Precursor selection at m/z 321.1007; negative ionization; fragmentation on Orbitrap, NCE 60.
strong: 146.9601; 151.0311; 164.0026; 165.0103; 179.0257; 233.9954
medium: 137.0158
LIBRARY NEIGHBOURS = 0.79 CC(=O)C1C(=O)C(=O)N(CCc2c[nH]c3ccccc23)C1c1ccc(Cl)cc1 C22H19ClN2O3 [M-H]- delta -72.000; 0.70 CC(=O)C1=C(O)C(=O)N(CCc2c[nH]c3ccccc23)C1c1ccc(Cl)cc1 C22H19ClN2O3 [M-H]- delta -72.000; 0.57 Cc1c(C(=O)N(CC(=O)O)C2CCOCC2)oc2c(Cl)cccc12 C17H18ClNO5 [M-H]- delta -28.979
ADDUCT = [M-H]-
NEUTRAL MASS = 322.1084
CANDIDATE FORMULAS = C16H19ClN2O3 (-1.4 ppm), C10H20ClN6O2P (+1.8 ppm), C9H19ClN8OS (-3.5 ppm), C13H19FO8 (+4.9 ppm); 32 CHNOPSFCl formulas within 5 ppm
FORMULA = C16H19ClN2O3
FRAGMENTS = 233.9954 C11H5ClNO3-; 164.0026 C9H5ClO-; 151.0311 C9H8Cl-; 137.0158 C8H6Cl-
SMILES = CC(=O)C1=C(O)C(=O)N(CCN(C)C)C1c1ccc(Cl)cc1
